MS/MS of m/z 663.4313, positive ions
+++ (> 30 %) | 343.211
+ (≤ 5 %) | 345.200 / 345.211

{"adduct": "[2M+Na]+", "formula": "C17H28N4O2", "precursor_ion": "C34H56N8NaO4+", "fragments": "343.211 C17H28N4NaO2+", "instrument": "Bruker timsTOF Pro 2", "collision_energy": "20/40/60 eV combined"}
